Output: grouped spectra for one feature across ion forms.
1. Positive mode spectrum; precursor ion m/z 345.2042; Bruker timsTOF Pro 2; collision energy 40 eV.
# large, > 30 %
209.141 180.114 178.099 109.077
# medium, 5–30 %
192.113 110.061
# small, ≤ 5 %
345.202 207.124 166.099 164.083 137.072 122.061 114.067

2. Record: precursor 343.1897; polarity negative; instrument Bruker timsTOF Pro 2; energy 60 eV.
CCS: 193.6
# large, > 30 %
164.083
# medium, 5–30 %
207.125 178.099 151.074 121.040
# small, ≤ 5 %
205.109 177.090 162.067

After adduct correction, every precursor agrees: 344.1969 from 345.2042 as [M+H]+, 344.1970 from 343.1897 as [M-H]-.
Write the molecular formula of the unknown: C17H24N6O2
Assign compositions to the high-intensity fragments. from the [M+H]+ precursor, 209.141 C10H17N4O+, 192.113 C10H14N3O+, 180.114 C9H14N3O+, 178.099 C9H12N3O+, 109.077 C6H9N2+
Molecular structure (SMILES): Cc1c(CC(=O)N2CCC(c3cc(O)nc(N(C)C)n3)C2)cnn1C
